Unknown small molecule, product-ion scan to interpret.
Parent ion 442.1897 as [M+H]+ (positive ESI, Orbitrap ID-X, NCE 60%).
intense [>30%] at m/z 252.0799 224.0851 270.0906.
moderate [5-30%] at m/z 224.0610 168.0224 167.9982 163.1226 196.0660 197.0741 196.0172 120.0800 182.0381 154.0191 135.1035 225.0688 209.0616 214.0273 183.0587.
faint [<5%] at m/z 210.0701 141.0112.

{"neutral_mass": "441.1835", "precursor_ion": "C22H28N5O3S+", "fragments": "252.0799 C11H14N3O2S+; 196.0172 C7H6N3O2S+; 168.0224 C6H6N3OS+; 163.1226 C10H15N2+; 120.0800 C8H10N+", "formula": "C22H27N5O3S", "rdbe": "12", "groups": "amide, lactam, aniline nitrogen, thioether, benzene ring, piperazine", "smiles": "CC(C)CN1C(=O)CSc2cnn(CC(=O)N3CCN(c4ccccc4)CC3)c(=O)c21"}
